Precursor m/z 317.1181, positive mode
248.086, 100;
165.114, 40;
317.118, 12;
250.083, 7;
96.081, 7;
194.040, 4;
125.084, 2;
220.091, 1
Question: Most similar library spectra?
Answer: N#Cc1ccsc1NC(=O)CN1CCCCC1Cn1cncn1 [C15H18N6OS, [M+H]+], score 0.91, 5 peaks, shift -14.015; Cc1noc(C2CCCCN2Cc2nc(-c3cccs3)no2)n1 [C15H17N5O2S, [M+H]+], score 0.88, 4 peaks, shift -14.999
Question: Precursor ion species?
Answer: [M+H]+
Question: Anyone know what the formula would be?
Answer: C14H16N6OS
Question: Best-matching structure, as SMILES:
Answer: N#Cc1ccsc1NC(=O)CN1CCCC1Cn1cncn1
Question: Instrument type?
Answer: Bruker timsTOF Pro 2
Question: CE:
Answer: 20 eV
Question: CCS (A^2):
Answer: 166.4
